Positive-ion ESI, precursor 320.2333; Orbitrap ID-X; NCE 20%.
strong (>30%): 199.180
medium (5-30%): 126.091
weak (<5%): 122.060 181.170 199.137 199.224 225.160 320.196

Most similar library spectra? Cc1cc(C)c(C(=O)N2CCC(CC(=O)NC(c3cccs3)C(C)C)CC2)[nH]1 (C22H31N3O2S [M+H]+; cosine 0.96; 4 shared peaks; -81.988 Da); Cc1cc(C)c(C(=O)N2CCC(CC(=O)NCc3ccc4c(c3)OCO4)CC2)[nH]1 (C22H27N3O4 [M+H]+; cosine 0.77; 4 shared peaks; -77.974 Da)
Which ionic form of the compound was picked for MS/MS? [M+H]+
Which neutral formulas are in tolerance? C18H29N3O2 (+0.1 ppm), C11H29N9S (-2.0 ppm), C15H30FN3O3 (-3.4 ppm), C11H26FN9O (+5.0 ppm); 5 CHNOPSFCl formulas within 5 ppm
Formula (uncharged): C18H29N3O2
Connectivity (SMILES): CCCCNC(=O)CC1CCN(C(=O)c2[nH]c(C)cc2C)CC1
